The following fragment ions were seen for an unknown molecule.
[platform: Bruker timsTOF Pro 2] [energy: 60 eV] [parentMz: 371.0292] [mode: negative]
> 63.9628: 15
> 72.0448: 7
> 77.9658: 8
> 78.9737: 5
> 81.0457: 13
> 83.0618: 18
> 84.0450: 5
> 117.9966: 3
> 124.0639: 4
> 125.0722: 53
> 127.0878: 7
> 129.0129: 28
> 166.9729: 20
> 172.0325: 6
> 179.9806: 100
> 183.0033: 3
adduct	[M-H]-
formula	C15H17ClN2O3S2
smiles	CC(=O)N1CCC(NS(=O)(=O)c2c(C)sc3ccc(Cl)cc23)C1
